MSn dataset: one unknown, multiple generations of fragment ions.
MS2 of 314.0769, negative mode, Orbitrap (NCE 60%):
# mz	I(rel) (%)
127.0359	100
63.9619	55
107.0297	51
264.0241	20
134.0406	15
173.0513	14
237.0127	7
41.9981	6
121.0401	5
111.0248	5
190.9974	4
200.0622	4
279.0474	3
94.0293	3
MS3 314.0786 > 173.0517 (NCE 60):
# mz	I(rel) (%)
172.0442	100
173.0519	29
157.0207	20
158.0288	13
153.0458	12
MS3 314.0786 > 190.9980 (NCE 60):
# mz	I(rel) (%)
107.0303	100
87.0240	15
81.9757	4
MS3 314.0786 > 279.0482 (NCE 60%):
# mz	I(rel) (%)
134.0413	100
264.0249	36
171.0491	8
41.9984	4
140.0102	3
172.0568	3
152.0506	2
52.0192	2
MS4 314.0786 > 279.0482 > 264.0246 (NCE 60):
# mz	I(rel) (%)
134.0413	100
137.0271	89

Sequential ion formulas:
C13H14F2N3O2S- -(C6H9N3)-> C7H5F2O2S-
C13H14F2N3O2S- -(CH4F)-> C12H10FN3O2S- -(CH3)-> C11H7FN3O2S-
adduct: [M-H]-
formula: C13H15F2N3O2S
smiles: CCc1nn(C)cc1NS(=O)(=O)c1cc(C)c(F)cc1F
